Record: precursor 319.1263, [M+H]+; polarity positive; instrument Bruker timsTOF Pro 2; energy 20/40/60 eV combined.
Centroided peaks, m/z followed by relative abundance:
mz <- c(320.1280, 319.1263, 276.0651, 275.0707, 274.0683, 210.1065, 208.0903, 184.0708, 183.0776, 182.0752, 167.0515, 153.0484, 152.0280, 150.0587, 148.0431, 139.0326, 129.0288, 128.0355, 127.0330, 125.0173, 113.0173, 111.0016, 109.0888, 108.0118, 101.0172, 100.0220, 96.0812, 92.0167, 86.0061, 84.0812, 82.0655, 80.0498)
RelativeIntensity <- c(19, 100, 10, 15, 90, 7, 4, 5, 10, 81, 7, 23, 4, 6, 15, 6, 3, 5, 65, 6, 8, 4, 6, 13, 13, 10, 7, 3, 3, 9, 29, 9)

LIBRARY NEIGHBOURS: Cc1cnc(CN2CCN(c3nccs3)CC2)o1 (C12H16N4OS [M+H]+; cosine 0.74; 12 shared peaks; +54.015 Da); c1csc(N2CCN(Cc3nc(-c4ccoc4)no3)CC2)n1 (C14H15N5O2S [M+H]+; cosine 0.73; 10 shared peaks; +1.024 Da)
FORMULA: C12H22N4O2S2
RDBE: 4
GROUPS: tertiary amine, sulfonamide, piperazine, thiazole
SMILES: CN(C)S(=O)(=O)CCCN1CCN(c2nccs2)CC1
NAME: N,N-dimethyl-3-[4-(1,3-thiazol-2-yl)piperazin-1-yl]propane-1-sulfonamide
